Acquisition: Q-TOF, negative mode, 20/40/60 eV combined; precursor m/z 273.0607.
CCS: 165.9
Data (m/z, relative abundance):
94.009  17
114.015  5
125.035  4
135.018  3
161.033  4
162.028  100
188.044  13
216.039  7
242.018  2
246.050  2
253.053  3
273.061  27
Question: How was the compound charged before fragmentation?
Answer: [M-H]-
Question: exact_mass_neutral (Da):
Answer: 274.0678
Question: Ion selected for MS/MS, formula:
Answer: C10H8F3N4O2-
Question: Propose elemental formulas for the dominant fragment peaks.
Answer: 216.039 C8H5F3N3O-; 188.044 C7H5F3N3-; 162.028 C5H3F3N3-; 125.035 C5H5N2O2-; 114.015 C5H2F2N-
Question: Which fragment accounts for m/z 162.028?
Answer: C5H3F3N3-
Question: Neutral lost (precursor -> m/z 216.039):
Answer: C2H3NO
Question: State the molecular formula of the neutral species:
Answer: C10H9F3N4O2
Question: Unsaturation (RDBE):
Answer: 7
Question: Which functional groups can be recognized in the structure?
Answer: imide, trifluoromethyl
Question: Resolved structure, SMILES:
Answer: CN1C(=O)CC(Nc2ccc(C(F)(F)F)nn2)C1=O
